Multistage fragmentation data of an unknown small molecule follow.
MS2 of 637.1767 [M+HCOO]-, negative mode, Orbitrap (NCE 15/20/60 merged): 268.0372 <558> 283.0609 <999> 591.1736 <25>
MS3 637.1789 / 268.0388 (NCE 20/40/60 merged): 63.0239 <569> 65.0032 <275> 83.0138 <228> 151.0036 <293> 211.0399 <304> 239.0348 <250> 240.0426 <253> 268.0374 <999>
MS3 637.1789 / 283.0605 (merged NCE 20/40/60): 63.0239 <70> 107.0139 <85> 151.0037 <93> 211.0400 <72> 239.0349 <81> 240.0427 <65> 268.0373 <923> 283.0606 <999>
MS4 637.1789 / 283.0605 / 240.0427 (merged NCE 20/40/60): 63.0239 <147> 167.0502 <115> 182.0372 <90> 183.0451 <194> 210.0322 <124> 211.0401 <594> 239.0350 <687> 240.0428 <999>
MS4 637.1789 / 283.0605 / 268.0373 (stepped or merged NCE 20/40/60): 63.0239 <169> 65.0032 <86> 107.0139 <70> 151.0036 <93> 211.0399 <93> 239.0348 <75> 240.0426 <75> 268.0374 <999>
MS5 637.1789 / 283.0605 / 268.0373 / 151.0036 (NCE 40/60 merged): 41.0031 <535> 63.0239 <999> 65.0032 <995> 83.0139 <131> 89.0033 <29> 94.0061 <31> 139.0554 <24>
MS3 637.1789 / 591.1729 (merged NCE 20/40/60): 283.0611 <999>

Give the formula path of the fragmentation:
C29H33O16-, minus C14H25O11 gives C15H8O5-
C29H33O16-, minus C13H22O11 gives C16H11O5-, minus C2H3O gives C14H8O4-
C29H33O16-, minus C13H22O11 gives C16H11O5-, minus CH3 gives C15H8O5-
C29H33O16-, minus CH2O2 gives C28H31O14-
formula	C28H32O14
np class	Shikimates and Phenylpropanoids > Flavonoids > Flavones
smiles	COc1ccc(-c2cc(=O)c3c(O)cc(OC4OC(COC5OC(C)C(O)C(O)C5O)C(O)C(O)C4O)cc3o2)cc1
name	Linarin
reported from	Buddleja officinalis, Cirsium japonicum and others
